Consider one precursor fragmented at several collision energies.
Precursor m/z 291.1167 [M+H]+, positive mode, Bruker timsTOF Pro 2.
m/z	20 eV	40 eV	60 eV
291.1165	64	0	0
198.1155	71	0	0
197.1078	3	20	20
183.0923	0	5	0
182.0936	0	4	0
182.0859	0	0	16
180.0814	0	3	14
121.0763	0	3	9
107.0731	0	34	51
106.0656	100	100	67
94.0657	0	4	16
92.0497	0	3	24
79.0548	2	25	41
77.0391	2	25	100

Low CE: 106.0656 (C7H8N+) most intense. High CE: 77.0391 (C6H5+) most intense.
Fragments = 198.1155 C13H14N2+, 197.1078 C13H13N2+, 180.0814 C13H10N+, 107.0731 C7H9N+, 106.0656 C7H8N+, 94.0657 C6H8N+, 92.0497 C6H6N+, 79.0548 C6H7+
Formula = C15H18N2O2S
Smiles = CCS(=O)(=O)c1ccccc1NCc1cncc(C)c1
